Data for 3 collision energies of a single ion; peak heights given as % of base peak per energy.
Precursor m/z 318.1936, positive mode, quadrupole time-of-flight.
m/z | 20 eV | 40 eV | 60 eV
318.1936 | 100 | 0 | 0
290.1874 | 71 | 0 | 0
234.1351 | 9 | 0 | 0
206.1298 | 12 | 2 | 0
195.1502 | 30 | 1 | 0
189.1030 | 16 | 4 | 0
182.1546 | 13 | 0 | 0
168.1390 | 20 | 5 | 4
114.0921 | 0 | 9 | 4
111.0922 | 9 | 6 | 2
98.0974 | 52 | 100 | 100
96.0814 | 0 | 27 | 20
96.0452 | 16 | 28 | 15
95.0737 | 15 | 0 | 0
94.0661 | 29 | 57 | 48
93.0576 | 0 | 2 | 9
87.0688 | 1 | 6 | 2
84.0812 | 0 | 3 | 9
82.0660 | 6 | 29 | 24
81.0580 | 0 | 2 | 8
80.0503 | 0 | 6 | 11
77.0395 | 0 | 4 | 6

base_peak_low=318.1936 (C16H24N5O2+); base_peak_high=98.0974 (C6H12N+)
Q: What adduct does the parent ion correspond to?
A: [M+H]+
Q: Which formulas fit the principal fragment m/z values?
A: 182.1546 C11H20NO+, 168.1390 C10H18NO+, 98.0974 C6H12N+, 96.0814 C6H10N+, 96.0452 C5H6NO+, 95.0737 C6H9N+, 94.0661 C6H8N+, 82.0660 C5H8N+
Q: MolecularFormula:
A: C16H23N5O2
Q: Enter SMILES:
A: CC(C)(C)C(=O)N1CCC(Cn2nnc(-c3ccco3)n2)CC1
Q: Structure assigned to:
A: 1-(4-{[5-(furan-2-yl)-2H-1,2,3,4-tetrazol-2-yl]methyl}piperidin-1-yl)-2,2-dimethylpropan-1-one
